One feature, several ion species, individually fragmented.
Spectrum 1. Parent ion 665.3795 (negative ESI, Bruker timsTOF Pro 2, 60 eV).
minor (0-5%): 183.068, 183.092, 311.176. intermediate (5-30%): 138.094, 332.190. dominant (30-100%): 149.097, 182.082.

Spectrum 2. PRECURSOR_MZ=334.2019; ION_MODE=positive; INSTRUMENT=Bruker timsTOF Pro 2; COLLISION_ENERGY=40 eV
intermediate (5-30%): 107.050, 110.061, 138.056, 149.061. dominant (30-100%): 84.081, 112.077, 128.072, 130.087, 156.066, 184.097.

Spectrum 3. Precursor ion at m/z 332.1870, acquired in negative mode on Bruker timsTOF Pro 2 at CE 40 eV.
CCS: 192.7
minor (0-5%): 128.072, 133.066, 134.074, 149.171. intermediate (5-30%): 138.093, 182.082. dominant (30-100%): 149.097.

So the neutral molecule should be 333.1934 from 665.3795 as [2M-H]-; 333.1946 from 334.2019 as [M+H]+; 333.1943 from 332.1870 as [M-H]-.
FORMULA: C19H27NO4
FRAGMENTS: from the [M-H]- precursor, 182.082 C9H12NO3-, 149.097 C10H13O-, 138.093 C8H12NO-, 134.074 C9H10O-, 128.072 C6H10NO2-
SMILES: CC(C)(C)c1ccc(OCCC(=O)N2CCC(C(=O)O)CC2)cc1
